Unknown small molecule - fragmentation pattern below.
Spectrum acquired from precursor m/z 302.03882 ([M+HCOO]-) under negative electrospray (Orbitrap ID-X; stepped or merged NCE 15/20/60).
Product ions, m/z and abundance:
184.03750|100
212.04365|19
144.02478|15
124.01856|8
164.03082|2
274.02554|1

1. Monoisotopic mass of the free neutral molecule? 257.0412
2. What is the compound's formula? C10H6F3N3O2
3. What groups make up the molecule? carboxylic acid, benzene ring, trifluoromethyl
4. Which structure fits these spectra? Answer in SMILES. O=C(O)c1cn(-c2cccc(C(F)(F)F)c2)nn1
5. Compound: 1-[3-(trifluoromethyl)phenyl]-1H-1,2,3-triazole-4-carboxylic acid
